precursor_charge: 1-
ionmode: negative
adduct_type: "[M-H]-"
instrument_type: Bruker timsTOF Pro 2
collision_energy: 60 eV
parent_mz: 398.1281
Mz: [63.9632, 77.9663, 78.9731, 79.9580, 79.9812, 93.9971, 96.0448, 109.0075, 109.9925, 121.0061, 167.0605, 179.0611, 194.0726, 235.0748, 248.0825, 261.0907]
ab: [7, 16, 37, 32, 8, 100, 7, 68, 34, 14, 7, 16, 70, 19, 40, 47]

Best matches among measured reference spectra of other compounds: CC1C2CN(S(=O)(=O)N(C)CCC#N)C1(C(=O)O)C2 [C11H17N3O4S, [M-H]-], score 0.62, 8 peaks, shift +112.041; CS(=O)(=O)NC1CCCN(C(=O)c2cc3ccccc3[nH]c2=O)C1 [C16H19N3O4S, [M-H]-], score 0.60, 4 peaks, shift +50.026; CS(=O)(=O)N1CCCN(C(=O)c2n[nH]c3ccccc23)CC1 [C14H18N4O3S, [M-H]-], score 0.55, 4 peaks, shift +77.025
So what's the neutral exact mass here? 399.1365
What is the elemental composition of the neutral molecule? C19H21N5O3S
Annotate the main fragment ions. 194.0726 C12H8N3-; 109.0075 CH5N2O2S-; 93.9971 CH4NO2S-
Neutral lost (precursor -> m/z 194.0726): C7H12N2O3S
Structure, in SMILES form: C1(c2nc(-c3ccc(-c4ccccc4)nc3)no2)CCN(S(=O)(=O)NC)CC1
